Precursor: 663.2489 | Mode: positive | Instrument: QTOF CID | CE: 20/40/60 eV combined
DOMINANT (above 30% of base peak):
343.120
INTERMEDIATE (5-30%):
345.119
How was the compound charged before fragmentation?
[2M+Na]+
Molecular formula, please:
C15H20N4O2S
Q: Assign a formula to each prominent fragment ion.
343.120 C15H20N4NaO2S+
